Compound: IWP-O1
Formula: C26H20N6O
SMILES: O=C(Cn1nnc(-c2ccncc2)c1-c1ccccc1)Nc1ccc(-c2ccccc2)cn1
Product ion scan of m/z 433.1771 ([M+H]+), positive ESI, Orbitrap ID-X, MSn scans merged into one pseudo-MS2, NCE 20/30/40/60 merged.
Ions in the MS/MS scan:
115.0542   0.092
143.0730   0.154
145.0648   0.160
154.0651   0.271
170.0840   0.295
171.0918   0.108
180.0809   0.371
183.0919   0.603
207.0920   0.090
211.0867   1.000
235.0868   0.098
433.1766   0.135
